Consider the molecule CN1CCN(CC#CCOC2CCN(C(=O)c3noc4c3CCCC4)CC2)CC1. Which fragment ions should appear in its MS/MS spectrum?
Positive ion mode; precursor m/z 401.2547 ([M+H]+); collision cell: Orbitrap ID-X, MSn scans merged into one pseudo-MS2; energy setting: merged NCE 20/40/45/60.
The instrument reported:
{"masses": [42.0338, 56.0494, 58.0648, 70.0649, 83.0602, 97.0758, 98.0835, 113.1069, 124.0752, 133.0758, 149.1071, 401.2543],
 "heights": [13, 17, 7, 18, 11, 27, 30, 13, 5, 6, 26, 100],
 "annotation": ["C2H4N+", "C3H6N+", "C3H8N+", "C4H8N+", "C4H7N2+", "C5H9N2+", "C5H10N2+", "C6H13N2+", "C7H10NO+", "C8H9N2+", "C9H13N2+", "C22H33N4O3+"]}
